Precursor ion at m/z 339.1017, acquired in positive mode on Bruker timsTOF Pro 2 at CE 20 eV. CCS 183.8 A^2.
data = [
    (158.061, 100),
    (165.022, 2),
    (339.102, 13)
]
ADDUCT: [M+H]+
NEUTRAL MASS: 338.0934
FORMULA: C18H15ClN4O
GROUPS: amide; benzene ring; pyridine; indole; imidazole; aryl chloride
SMILES: Cn1cc(C(=O)NCc2cn3cc(Cl)ccc3n2)c2ccccc21
